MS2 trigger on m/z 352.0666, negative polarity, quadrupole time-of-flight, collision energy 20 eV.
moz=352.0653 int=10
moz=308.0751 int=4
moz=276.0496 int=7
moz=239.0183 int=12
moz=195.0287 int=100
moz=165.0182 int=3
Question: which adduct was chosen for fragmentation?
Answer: [M-H]-
Question: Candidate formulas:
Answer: C16H16FNO5S (+1.6 ppm), C19H15NO4S (+4.8 ppm), C9H21Cl2N3O7 (-5.0 ppm), C17H17F2NOS2 (+5.4 ppm); 111 CHNOPSFCl formulas within 10 ppm
Question: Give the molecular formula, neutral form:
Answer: C16H16FNO5S
Question: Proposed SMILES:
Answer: COCc1c(C(=O)N2CCOCC2C(=O)O)sc2cccc(F)c12
